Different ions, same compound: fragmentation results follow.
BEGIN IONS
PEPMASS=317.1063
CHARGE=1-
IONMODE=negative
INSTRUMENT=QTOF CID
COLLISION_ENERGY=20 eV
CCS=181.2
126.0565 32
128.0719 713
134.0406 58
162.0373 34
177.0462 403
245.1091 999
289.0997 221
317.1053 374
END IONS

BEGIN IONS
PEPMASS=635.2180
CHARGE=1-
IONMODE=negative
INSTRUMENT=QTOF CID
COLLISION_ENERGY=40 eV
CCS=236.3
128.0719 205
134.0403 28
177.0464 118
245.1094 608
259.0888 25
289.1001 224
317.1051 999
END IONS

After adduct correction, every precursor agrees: 318.1136 from 317.1063 as [M-H]-, 318.1126 from 635.2180 as [2M-H]-.
{"formula": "C15H15FN4O3", "fragments": "from the [2M-H]- precursor, 317.1051 C15H14FN4O3-, 128.0719 C6H10NO2-", "smiles": "CC1(C(=O)O)CCN(C(=O)c2cn(-c3ccc(F)cc3)nn2)C1"}
